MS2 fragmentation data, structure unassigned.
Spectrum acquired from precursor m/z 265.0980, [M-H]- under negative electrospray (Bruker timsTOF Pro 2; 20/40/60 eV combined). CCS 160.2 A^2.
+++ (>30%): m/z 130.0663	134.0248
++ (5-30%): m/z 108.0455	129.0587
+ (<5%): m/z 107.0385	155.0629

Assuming [M-H]-, subtracting the adduct gives 265.0980 + 1.0073 = 266.1053 Da for the neutral.
With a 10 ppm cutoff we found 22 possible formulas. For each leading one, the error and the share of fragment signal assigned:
C16H14N2O2 -0.9 ppm, 98%
C7H16FN6O2P -1.4 ppm, 73%
C13H15FN2O3 -5.2 ppm, 100%
Candidate C16H14N2O2 preferred (-0.9 ppm, RDBE 11); candidates such as C13H15FN2O3 achieve the same coverage only with more heteroatom kinds.
Identify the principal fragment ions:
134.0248 C7H4NO2-, loss of C9H9N
130.0663 C9H8N-, loss of C7H5NO2
129.0587 C9H7N-, loss of C7H6NO2
108.0455 C6H6NO-, loss of C10H7NO
Fragments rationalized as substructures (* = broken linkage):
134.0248 *C(=O)Nc1ccccc1O
130.0663 *c1c(C)[nH]c2ccccc12
129.0587 *c1c(C)[nH]c2ccccc12
108.0455 *Nc1ccccc1O
All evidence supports C16H14N2O2 with the connectivity Cc1[nH]c2ccccc2c1C(=O)Nc1ccccc1O.
